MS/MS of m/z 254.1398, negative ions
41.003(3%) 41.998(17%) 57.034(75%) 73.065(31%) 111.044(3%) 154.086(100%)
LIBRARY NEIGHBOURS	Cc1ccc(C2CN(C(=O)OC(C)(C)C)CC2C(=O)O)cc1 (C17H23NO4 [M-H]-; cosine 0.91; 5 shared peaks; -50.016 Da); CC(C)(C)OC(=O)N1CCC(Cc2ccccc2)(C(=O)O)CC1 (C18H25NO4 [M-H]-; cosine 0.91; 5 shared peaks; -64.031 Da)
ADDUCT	[M-H]-
FORMULA	C13H21NO4
GROUPS	carboxylic acid, carbamate, pyrrolidine
SMILES	CC(C)(C)OC(=O)N1CC2CCCC2(C(=O)O)C1
INSTRUMENT	Orbitrap ID-X
COLLISION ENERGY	60% (normalized)
